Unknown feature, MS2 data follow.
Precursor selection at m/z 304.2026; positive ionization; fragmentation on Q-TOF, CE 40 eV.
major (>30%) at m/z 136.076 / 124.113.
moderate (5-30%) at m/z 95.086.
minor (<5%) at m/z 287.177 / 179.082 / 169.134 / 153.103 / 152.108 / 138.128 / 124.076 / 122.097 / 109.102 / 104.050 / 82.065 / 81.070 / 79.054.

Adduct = [M+H]+
Neutral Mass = 303.1947
Fragments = 287.177 C17H23N2O2+, 136.076 C8H10NO+, 124.113 C8H14N+, 124.076 C7H10NO+, 104.050 C7H6N+, 95.086 C7H11+
Neutral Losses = H3N (ammonia) to 287.177
Formula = C17H25N3O2
Rdbe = 7
Groups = amide; methoxy; secondary amine; pyridine; pyrrolidine
Smiles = COc1cc(CCNC(=O)C23CCCCC2NCC3)ccn1
